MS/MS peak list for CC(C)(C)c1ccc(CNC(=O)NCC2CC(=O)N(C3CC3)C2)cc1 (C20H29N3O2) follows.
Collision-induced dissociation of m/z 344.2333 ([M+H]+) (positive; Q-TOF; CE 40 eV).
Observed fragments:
+++ over 30%:
147.1171 [C11H15+]
++ 5 to 30%:
132.0936 [C10H12+] 119.0856 [C9H11+] 105.0700 117.0700 [C9H9+] 72.0809 [C4H10N+]
+ up to 5%:
107.0856 91.0543 [C7H7+] 98.0596 [C5H8NO+]
CCS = 181.3
